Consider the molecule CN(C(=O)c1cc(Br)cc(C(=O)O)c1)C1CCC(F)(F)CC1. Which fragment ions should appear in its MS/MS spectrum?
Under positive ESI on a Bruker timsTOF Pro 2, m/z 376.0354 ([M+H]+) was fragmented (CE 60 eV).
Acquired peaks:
|Ion m/z|Abund|Annotation|
|:-:|:-:|:-:|
|226.9358|100|C8H4BrO3+|
|142.9496|87||
|198.9392|82|C7H4BrO2+|
|77.0390|27|C6H5+|
|99.0606|27|C6H8F+|
|79.0545|25|C6H7+|
|239.9645|18|C9H7BrNO2+|
|170.9442|13|C6H4BrO+|
|257.9784|8|C9H9BrNO3+|
|182.9450|7||
|154.9491|5|C6H4Br+|
|156.9654|4||
|92.0261|3|C6H4O+|
